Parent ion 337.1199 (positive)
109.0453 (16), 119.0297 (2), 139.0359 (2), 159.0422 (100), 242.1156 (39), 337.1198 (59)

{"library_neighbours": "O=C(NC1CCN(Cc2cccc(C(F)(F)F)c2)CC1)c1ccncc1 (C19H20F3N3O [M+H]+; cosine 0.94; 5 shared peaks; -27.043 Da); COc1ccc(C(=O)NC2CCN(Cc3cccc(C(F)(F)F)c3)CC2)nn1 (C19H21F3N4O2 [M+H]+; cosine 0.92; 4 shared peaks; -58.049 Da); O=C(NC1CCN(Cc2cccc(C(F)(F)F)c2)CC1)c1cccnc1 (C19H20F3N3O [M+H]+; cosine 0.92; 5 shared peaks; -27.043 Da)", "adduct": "[M+H]+", "candidate_formulas": "C17H21O5P (-0.1 ppm), C16H17FN2O5 (+1.4 ppm), C14H19F3N2O2S (+2.1 ppm), C19H17ClN4 (-4.6 ppm); 79 CHNOPSFCl formulas within 10 ppm", "formula": "C14H19F3N2O2S", "fragments": "242.1156 C13H15F3N+; 159.0422 C8H6F3+; 109.0453 C7H6F+", "smiles": "CS(=O)(=O)NC1CCN(Cc2cccc(C(F)(F)F)c2)CC1", "instrument": "Bruker timsTOF Pro 2", "collision_energy": "stepped 20/40/60 eV", "ccs": "171.6"}
